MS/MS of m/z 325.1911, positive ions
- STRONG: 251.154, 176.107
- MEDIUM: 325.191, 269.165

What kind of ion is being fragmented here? [M+H]+. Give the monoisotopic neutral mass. 324.1838. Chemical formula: C20H24N2O2. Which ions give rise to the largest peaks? 269.165 C17H21N2O+, 251.154 C17H19N2+, 176.107 C11H14NO+. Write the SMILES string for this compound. CCC(=O)N(CCN(C(=O)CC)c1ccccc1)c1ccccc1. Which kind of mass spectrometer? Orbitrap ID-X. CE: 15% (normalized).
